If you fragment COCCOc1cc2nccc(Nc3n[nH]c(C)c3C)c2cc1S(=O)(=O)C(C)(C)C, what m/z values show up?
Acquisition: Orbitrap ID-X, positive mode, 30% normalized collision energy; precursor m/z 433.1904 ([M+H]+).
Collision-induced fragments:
433.1911 9 C21H29N4O4S+
377.1285 100 C17H21N4O4S+
359.1176 13 C17H19N4O3S+
336.0078 13
283.0655 9 C14H11N4OS+
254.1170 10
253.1089 21 C14H13N4O+
81.0335 17
